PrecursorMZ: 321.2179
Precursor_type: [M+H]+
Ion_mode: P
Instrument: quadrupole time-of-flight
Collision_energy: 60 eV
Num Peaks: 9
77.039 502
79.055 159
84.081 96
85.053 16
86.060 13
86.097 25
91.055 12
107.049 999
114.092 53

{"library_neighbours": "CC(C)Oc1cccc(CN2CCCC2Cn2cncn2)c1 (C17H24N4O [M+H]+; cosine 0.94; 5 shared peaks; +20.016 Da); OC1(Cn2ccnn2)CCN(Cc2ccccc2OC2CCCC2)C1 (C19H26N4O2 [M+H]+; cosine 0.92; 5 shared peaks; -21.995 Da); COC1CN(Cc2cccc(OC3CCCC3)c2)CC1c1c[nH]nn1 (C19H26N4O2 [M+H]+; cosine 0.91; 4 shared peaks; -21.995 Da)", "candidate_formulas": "C18H28N2O3 (+2.0 ppm), C16H33O4P (-3.2 ppm), C13H29ClN6O (+4.6 ppm), C11H25FN8O2 (+6.8 ppm); 15 CHNOPSFCl formulas within 10 ppm", "formula": "C18H28N2O3", "fragments": "114.092 C6H12NO+, 107.049 C7H7O+, 84.081 C5H10N+, 79.055 C6H7+, 77.039 C6H5+", "diagnostic_ions": "77.039 = phenyl", "groups": "amide; tertiary amine; benzene ring; morpholine", "smiles": "N1(CC)CCOC(C(=O)N(C)Cc2cccc(OC(C)C)c2)C1"}
